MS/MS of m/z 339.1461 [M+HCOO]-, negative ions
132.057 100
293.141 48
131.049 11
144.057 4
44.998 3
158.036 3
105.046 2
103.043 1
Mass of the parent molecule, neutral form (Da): 294.1481. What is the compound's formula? C17H18N4O. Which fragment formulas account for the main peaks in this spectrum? 293.141 C17H17N4O-; 144.057 C8H6N3-; 132.057 C7H6N3-; 131.049 C7H5N3-. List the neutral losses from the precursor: CH2O2 (formic acid from the adduct) to 293.141. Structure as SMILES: CC(CNC(=O)Nc1ccc2[nH]ncc2c1)c1ccccc1. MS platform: Orbitrap ID-X, MSn scans merged into one pseudo-MS2. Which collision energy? merged NCE 15/20/40/60.
